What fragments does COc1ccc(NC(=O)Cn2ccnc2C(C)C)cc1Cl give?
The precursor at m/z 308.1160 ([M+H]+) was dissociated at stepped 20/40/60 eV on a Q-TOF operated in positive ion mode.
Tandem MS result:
[92.0502,2](C6H6N+) [95.0608,6](C5H7N2+) [96.0687,13](C5H8N2+) [109.0766,8](C6H9N2+) [111.0923,26](C6H11N2+) [120.0449,8](C7H6NO+) [123.0924,3](C7H11N2+) [134.0609,3](C8H8NO+) [135.0684,5] [148.0400,19](C8H6NO2+) [151.0872,2](C8H11N2O+) [155.0140,2] [163.0635,12] [170.0374,4](C8H9ClNO+) [293.0937,3](C14H16ClN3O2+) [308.1170,100](C15H19ClN3O2+)
